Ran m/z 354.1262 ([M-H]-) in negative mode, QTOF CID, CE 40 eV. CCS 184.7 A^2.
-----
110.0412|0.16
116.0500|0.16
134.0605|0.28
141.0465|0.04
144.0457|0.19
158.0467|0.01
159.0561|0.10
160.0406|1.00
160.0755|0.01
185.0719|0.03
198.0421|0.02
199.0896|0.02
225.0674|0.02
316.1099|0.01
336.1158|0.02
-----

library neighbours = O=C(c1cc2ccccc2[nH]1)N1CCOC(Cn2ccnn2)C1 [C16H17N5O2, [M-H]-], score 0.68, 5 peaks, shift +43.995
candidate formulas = C19H18FN3O3 (+0.7 ppm), C14H24F3N3S2 (-8.2 ppm), C13H25NO8S (+9.5 ppm); 71 CHNOPSFCl formulas within 10 ppm
formula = C19H18FN3O3
precursor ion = C19H17FN3O3-
name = 2-({[1-(2-fluorophenyl)-2-oxopyrrolidin-3-yl]carbamoyl}methyl)benzamide
smiles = NC(=O)c1ccccc1CC(=O)NC1CCN(c2ccccc2F)C1=O
